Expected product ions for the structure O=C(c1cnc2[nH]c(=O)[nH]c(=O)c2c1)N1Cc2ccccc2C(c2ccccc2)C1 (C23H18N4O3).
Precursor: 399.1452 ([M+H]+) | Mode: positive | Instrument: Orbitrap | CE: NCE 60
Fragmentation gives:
peak_mz	INTENSITY
79.0291	4
91.0542	19
115.0543	36
147.0189	90
165.0296	16
178.0779	29
190.0249	100
193.1013	6
